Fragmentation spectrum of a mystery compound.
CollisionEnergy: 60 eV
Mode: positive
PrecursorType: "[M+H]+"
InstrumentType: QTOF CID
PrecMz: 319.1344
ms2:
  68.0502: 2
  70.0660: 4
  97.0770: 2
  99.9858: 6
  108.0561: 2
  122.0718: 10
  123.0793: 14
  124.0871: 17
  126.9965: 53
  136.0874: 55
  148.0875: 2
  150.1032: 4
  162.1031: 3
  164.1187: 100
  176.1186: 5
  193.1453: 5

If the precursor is [M+H]+, then M = 319.1344 - 1.0073 = 318.1271 Da.
Taking C14H18N6OS from the 52 candidates at 10 ppm (+2.7 ppm error, RDBE 9).
Taking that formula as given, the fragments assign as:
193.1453 C10H17N4+, loss of C4H2N2OS
176.1186 C10H14N3+, loss of C4H5N3OS
164.1187 C9H14N3+, loss of C5H5N3OS
150.1032 C8H12N3+, loss of C6H7N3OS
136.0874 C7H10N3+, loss of C7H9N3OS
126.9965 C4H3N2OS+, loss of C10H16N4
124.0871 C6H10N3+, loss of C8H9N3OS
122.0718 C6H8N3+, loss of C8H11N3OS
70.0660 C4H8N+, loss of C10H11N5OS
Substructure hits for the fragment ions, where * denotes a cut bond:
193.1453 *N1CCCC(c2nnc3n2CCC3)C1
176.1186 *CCCC(C*)c1nnc2n1CCC2
126.9965 *C(=O)Nc1nccs1
124.0871 *C(*)c1nnc2n1CCC2
Our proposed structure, O=C(Nc1nccs1)N1CCCC(c2nnc3n2CCC3)C1, matches the formula C14H18N6OS.
